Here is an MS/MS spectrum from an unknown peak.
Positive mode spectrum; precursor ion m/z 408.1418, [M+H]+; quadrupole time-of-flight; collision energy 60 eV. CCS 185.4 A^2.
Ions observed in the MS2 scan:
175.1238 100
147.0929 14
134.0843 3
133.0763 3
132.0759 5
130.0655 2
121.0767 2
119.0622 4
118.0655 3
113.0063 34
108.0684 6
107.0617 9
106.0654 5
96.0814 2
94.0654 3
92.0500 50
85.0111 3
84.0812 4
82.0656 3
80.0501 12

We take [M+H]+, so the intact neutral weighs 408.1418 - 1.0073 = 407.1345 Da.
There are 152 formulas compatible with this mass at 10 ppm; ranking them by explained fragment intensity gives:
C16H26FN3O4S2 -0.9 ppm, 100%
C17H19F2N7OS +1.3 ppm, 100%
C19H25N3O3S2 +1.9 ppm, 100%
C19H25N3O3S2 or C16H26FN3O4S2? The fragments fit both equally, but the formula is C19H25N3O3S2 (+1.9 ppm, RDBE 9).
Key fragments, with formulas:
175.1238 C11H15N2+, loss of C8H11NO3S2
147.0929 C9H11N2+, loss of C10H15NO3S2
108.0684 C6H8N2+, loss of C13H18NO3S2
107.0617 C6H7N2+, loss of C13H19NO3S2
106.0654 C7H8N+, loss of C12H18N2O3S2
92.0500 C6H6N+, loss of C13H20N2O3S2
80.0501 C5H6N+, loss of C14H20N2O3S2
Substructures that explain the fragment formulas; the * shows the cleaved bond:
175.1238 *C1CCCCN1Cc1ccncc1
147.0929 *CCCN(*)Cc1ccncc1
108.0684 *N(*)Cc1ccncc1
107.0617 *N(*)Cc1ccncc1
Pretty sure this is CCS(=O)(=O)c1ccc(CNC(=O)C2CCCCN2Cc2ccncc2)s1 - formula checks out as C19H25N3O3S2.
